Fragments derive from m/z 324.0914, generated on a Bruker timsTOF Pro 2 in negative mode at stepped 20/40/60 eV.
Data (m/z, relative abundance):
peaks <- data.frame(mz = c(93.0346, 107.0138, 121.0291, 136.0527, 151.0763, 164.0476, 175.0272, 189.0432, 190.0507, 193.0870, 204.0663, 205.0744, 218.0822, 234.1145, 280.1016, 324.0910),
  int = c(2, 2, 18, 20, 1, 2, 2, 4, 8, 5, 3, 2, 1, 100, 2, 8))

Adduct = [M-H]-
Fragments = 234.1145 C13H16NO3-; 190.0507 C10H8NO3-; 189.0432 C10H7NO3-; 136.0527 C8H8O2-; 121.0291 C7H5O2-
Formula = C15H19NO5S
Rdbe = 7
Groups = carboxylic acid; amide; methoxy; thioether; benzene ring
Smiles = c1cc(OCC)c(OC)cc1C(=O)NC1(C(=O)O)CCSC1
